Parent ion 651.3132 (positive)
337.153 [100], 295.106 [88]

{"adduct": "[2M+Na]+", "formula": "C18H22N2O3", "smiles": "O(C(=O)c1ccn(Cc2cccc(C(C)C)n2)c(=O)c1)C(C)C", "name": "propan-2-yl 2-oxo-1-{[6-(propan-2-yl)pyridin-2-yl]methyl}-1,2-dihydropyridine-4-carboxylate", "instrument": "Bruker timsTOF Pro 2", "collision_energy": "60 eV", "ccs": "260.1"}
